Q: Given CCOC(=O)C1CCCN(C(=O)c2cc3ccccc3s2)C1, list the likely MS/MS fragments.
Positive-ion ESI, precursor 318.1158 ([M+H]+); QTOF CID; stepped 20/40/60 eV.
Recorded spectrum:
{"mz_array": [89.039, 133.011, 156.102, 161.006, 184.097, 272.074, 318.116],
 "intensity_array": [18.6, 24.5, 2.5, 100.0, 2.8, 12.0, 15.0]}
